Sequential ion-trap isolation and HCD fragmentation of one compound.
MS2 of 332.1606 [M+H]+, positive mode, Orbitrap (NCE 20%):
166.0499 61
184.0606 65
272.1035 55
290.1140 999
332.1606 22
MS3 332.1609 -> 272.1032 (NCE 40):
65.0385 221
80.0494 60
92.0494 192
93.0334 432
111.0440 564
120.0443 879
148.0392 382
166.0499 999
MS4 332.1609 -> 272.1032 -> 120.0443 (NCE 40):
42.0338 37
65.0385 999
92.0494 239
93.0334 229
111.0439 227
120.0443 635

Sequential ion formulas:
C17H22N3O4+ -(C3H8O)-> C14H14N3O3+ -(C7H8N2O2)-> C7H6NO+
Q: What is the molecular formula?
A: C17H21N3O4
Q: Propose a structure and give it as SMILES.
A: CC(C)Oc1cc(CNC(=O)c2ncoc2C2CCCO2)ccn1
